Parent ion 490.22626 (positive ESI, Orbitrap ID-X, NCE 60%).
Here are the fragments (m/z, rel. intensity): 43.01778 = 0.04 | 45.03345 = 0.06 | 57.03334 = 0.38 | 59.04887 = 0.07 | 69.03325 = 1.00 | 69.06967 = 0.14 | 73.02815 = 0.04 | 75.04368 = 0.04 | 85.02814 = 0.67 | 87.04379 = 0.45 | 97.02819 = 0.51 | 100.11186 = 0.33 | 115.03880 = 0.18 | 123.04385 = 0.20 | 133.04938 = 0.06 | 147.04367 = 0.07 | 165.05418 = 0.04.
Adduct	[M+NH4]+
Candidate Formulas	C28H29N2O3P (+1.8 ppm), C20H33F4N2O2PS (-2.6 ppm), C22H32O11 (-4.3 ppm), C18H28F4N4O6 (-4.4 ppm); 127 CHNOPSFCl formulas within 5 ppm
Formula	C22H32O11
Precursor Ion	C22H36NO11+
Smiles	CC(C)=CCc1cc(OC2OC(COC3OCC(O)(CO)C3O)C(O)C(O)C2O)ccc1O
